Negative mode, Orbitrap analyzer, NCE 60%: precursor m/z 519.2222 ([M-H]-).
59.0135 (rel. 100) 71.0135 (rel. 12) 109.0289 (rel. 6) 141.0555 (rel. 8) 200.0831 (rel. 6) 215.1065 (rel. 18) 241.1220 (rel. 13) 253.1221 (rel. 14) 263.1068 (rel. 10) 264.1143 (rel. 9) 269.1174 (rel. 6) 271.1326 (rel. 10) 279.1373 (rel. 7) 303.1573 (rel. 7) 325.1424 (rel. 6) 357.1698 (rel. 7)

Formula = C27H36O10
Diagnostic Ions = 59.0135 = acetate or sugar cross-ring ion
Class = Steroids and steroid derivatives / Hydroxysteroids
Smiles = CC(=O)OC1CC(OC(C)=O)C2(C)c3c(O)cc(C(C)C)cc3C(O)C(OC(C)=O)C2C1(C)C(=O)OC
